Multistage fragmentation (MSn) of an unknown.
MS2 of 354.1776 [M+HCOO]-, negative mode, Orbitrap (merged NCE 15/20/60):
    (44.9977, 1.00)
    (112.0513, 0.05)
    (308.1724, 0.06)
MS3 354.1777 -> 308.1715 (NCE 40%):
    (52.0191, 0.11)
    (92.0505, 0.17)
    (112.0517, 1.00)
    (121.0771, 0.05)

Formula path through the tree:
C15H24N5O5- -(CH2O2)-> C14H22N5O3-
What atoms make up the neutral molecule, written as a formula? C14H23N5O3. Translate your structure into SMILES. COCc1cn(C2CCN(C(=O)NC3CCOCC3)C2)nn1.
